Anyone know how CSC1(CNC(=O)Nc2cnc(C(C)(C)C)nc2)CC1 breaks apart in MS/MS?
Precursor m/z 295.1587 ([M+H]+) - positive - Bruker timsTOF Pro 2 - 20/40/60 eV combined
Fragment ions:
137.095 68
148.051 108
152.119 123
162.067 72
163.075 182
178.098 999
212.086 96
295.160 519
Collision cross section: 179.0
